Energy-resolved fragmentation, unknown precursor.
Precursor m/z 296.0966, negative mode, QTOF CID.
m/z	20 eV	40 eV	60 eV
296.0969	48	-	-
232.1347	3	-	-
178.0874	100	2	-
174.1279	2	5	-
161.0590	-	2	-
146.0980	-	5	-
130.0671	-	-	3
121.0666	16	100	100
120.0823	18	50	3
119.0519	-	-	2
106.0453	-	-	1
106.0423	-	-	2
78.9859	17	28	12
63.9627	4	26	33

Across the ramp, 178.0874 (C10H12NO2-) is the base peak at the low end and 121.0666 (C8H9O-) at the high end.
Adduct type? [M-H]-
Fragment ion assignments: 178.0874 C10H12NO2-, 121.0666 C8H9O-, 120.0823 C8H10N-, 78.9859 CH3O2S-, 63.9627 O2S-
Give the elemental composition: C14H19NO4S
Identify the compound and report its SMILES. Cc1ccc(OCC(=O)NC2CCS(=O)(=O)C2)c(C)c1
